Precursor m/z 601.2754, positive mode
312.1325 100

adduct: [2M+Na]+
neutral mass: 289.1426
formula: C15H19N3O3
fragments: 312.1325 C15H19N3NaO3+
instrument: Bruker timsTOF Pro 2
collision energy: 20 eV
ccs: 280.5
